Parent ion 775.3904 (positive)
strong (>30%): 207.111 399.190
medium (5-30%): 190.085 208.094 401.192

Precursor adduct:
[2M+Na]+
What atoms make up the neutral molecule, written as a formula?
C20H28N2O5
Fragmentation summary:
399.190 C20H28N2NaO5+; 208.094 C9H15NNaO3+; 207.111 C9H16N2NaO2+; 190.085 C9H13NNaO2+
Functional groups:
carboxylic acid, amide, lactam, methoxy, benzene ring
Connectivity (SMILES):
COc1cccc(C(C)(CC(=O)O)NC(=O)CN2CCCCCCC2=O)c1
Which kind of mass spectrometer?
Bruker timsTOF Pro 2
Energy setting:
60 eV
Collision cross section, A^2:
274.4
